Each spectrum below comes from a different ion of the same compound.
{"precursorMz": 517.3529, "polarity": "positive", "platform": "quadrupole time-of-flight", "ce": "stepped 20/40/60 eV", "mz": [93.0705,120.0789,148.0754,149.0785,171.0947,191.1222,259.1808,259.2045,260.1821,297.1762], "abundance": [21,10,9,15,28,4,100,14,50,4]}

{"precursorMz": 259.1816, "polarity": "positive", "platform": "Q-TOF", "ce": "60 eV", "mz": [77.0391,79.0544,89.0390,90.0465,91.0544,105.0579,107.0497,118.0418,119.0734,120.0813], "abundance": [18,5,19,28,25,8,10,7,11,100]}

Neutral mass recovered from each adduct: 258.1728 from 517.3529 as [2M+H]+, 258.1743 from 259.1816 as [M+H]+.
Q: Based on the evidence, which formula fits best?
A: C16H22N2O
Q: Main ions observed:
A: from the [2M+H]+ precursor, 259.1808 C16H23N2O+; 148.0754 C9H10NO+; 120.0789 C8H10N+; 93.0705 C7H9+
Q: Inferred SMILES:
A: N(C)C(=O)c1ccc(CNC23CCCCC2C3)cc1
